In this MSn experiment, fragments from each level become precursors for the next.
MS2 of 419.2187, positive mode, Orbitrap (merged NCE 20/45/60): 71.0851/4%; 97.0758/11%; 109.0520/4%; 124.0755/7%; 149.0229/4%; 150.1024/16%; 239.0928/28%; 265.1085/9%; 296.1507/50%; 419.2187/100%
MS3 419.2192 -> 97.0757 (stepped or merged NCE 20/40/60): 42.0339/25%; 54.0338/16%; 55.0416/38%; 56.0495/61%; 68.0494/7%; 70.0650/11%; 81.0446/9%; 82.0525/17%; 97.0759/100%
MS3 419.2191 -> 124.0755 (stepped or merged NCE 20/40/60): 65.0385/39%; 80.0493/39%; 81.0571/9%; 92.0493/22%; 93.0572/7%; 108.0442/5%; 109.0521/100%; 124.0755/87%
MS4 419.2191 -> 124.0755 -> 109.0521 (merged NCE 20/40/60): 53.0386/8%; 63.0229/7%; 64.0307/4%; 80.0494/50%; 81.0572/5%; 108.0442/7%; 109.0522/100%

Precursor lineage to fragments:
C23H27N6O2+ -(C18H18N4O2)-> C5H9N2+
C23H27N6O2+ -(C16H17N5O)-> C7H10NO+ -(CH3)-> C6H7NO+
{"adduct": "[M+H]+", "formula": "C23H26N6O2", "smiles": "COc1ccccc1NC(=O)Nc1cccc(-c2ccc(N3CCN(C)CC3)nn2)c1"}
